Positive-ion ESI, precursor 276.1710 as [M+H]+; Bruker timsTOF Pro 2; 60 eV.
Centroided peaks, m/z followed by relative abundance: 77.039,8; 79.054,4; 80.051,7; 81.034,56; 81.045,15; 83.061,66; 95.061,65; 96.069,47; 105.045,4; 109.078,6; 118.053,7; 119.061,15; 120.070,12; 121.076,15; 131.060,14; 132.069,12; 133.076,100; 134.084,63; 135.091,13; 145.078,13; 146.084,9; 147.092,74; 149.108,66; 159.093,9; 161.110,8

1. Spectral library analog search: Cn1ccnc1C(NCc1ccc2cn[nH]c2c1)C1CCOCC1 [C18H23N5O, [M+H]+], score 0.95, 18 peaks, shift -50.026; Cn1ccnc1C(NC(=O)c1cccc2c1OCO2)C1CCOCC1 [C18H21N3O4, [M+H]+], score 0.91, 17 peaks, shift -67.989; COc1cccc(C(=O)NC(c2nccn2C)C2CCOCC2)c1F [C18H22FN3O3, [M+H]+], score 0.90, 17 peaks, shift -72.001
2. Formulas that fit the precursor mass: C8H21N9S (-1.2 ppm), C15H21N3O2 (+1.3 ppm), C13H26NO3P (-4.7 ppm), C14H26ClNO2 (-5.4 ppm); 8 CHNOPSFCl formulas within 10 ppm
3. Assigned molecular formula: C15H21N3O2
4. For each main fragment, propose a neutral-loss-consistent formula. 149.108 C9H13N2+, 147.092 C9H11N2+, 134.084 C8H10N2+, 133.076 C8H9N2+, 96.069 C5H8N2+, 95.061 C5H7N2+, 83.061 C4H7N2+, 81.034 C5H5O+
5. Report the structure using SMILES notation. Cn1ccnc1C(NCc1ccco1)C1CCOCC1
